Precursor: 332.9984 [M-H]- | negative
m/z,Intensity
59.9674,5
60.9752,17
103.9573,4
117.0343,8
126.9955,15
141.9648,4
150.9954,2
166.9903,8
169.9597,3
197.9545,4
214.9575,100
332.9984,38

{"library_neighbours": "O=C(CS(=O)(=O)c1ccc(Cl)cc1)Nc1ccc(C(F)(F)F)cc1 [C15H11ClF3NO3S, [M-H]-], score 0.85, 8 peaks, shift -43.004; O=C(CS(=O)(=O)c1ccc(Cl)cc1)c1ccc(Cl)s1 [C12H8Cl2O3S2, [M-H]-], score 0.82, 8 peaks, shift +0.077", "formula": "C16H11ClO4S", "fragments": "214.9575 C8H4ClO3S-; 117.0343 C8H5O-; 103.9573 C2O3S-; 60.9752 CHOS-; 59.9674 COS-", "name": "1-(1-benzofuran-2-yl)-2-[(4-chlorophenyl)sulfonyl]ethanone", "smiles": "O=C(CS(=O)(=O)c1ccc(Cl)cc1)c1cc2ccccc2o1", "instrument": "Orbitrap ID-X, MSn scans merged into one pseudo-MS2", "collision_energy": "NCE 20/40/45/60 merged"}
